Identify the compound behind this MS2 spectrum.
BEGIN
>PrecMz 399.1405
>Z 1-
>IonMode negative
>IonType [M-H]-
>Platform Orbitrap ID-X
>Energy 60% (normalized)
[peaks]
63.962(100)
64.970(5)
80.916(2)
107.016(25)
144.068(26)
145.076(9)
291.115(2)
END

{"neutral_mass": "400.1490", "precursor_ion": "C18H27N2O4S2-", "fragments": "144.068 C9H8N2-; 107.016 C3H7O2S-; 63.962 O2S-", "formula": "C18H28N2O4S2", "rdbe": "6", "groups": "aniline nitrogen, sulfonamide, benzene ring", "smiles": "CCCS(=O)(=O)N1CCCc2cc(NS(=O)(=O)C3CCCCC3)ccc21"}
